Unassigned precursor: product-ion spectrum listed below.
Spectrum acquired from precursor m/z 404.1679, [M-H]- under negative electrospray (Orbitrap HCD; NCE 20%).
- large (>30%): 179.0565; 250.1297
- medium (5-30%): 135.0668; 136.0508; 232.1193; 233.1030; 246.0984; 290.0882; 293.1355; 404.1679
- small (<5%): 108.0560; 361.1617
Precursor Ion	C17H22N7O5-
Fragments	293.1355 C12H17N6O3-, 290.0882 C12H12N5O4-, 250.1297 C11H16N5O2-, 246.0984 C11H12N5O2-, 233.1030 C11H13N4O2-, 179.0565 C7H7N4O2-, 136.0508 C6H6N3O-, 108.0560 C5H6N3-
Formula	C17H23N7O5
Rdbe	10
Name	Taltirelin
Smiles	CN1C(=O)CC(C(=O)NC(Cc2cnc[nH]2)C(=O)N2CCCC2C(N)=O)NC1=O
